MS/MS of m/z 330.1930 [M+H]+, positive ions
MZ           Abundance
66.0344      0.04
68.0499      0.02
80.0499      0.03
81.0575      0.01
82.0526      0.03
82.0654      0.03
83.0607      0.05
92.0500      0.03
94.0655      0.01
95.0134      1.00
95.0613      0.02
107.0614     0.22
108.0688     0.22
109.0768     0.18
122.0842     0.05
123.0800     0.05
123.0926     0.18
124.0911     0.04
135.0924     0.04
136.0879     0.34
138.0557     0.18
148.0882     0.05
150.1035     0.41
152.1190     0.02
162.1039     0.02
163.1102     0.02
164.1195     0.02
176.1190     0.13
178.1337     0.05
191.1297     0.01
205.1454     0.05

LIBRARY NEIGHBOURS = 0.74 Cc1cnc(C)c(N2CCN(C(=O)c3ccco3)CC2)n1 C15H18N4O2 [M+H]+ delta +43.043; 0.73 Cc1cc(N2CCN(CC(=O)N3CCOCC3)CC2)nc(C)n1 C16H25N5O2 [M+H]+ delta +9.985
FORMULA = C17H23N5O2
FRAGMENTS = 150.1035 C8H12N3+, 136.0879 C7H10N3+, 95.0134 C5H3O2+
SMILES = c1(N2CCN(CCNC(=O)c3ccco3)CC2)cc(C)nc(C)n1
INSTRUMENT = Bruker timsTOF Pro 2
COLLISION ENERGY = 60 eV
CCS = 182.3
